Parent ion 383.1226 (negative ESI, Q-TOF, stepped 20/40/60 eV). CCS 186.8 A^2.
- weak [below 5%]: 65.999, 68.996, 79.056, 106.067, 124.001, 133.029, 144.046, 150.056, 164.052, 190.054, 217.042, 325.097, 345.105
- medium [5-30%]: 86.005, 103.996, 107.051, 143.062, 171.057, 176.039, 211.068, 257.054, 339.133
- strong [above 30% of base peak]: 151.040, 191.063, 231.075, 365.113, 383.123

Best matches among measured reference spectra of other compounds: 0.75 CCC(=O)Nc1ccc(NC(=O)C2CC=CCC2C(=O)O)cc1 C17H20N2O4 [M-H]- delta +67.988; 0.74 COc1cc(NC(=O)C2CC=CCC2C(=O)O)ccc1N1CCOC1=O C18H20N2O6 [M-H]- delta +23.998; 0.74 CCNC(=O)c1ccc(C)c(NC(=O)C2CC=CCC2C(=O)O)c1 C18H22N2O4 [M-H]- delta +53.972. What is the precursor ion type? [M-H]-. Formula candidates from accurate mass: C13H25N2O9P (+0.3 ppm), C18H19F3N2O4 (+0.5 ppm), C17H22F5O2P (+5.5 ppm); 132 CHNOPSFCl formulas within 10 ppm. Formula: C18H19F3N2O4. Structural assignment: Cc1ccc(C(=O)NCC(F)(F)F)cc1NC(=O)C1CC=CCC1C(=O)O. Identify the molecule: 6-({2-methyl-5-[(2,2,2-trifluoroethyl)carbamoyl]phenyl}carbamoyl)cyclohex-3-ene-1-carboxylic acid.
